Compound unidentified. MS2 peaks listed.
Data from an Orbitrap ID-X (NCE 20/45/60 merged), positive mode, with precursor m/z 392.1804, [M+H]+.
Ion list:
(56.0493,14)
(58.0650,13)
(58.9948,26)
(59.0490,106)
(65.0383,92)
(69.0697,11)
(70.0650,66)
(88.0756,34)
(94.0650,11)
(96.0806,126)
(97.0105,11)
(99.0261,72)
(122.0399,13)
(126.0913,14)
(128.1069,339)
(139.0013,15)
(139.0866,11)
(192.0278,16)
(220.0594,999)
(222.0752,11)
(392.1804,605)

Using [M+H]+, the arithmetic 392.1804 - 1.0073 gives 391.1731 Da for M.
48 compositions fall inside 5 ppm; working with C20H26FN3O2S (+0.4 ppm; RDBE 9).
The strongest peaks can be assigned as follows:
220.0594 C12H11FNS+, loss of C8H16N2O2
128.1069 C7H14NO+, loss of C13H13FN2OS
96.0806 C6H10N+, loss of C14H17FN2O2S
88.0756 C4H10NO+, loss of C16H17FN2OS
70.0650 C4H8N+, loss of C16H19FN2O2S; pyrrolinium (proline/pyrrolidine immonium)
65.0383 C5H5+, loss of C15H22FN3O2S
59.0490 C3H7O+, loss of C17H20FN3OS
Proposed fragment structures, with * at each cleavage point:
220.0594 *C(C)(C)c1csc(-c2ccccc2F)n1
128.1069 *C1CCN(CCOC)C1
96.0806 *CCN1CCC(*)C1
70.0650 *C1CCN(*)C1
The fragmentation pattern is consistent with COCCN1CCC(NC(=O)C(C)(C)c2csc(-c3ccccc3F)n2)C1, formula C20H26FN3O2S.
